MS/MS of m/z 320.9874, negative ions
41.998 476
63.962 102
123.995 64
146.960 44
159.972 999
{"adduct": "[M-H]-", "formula": "C11H12Cl2N2O3S", "precursor_ion": "C11H11Cl2N2O3S-", "diagnostic_ions": "41.998 = cyanate", "smiles": "O=C(Nc1ccc(Cl)c(Cl)c1)NC1CCS(=O)(=O)C1", "name": "1-(3,4-dichlorophenyl)-3-(1,1-dioxidotetrahydrothiophen-3-yl)urea", "instrument": "Orbitrap ID-X", "collision_energy": "NCE 60%"}
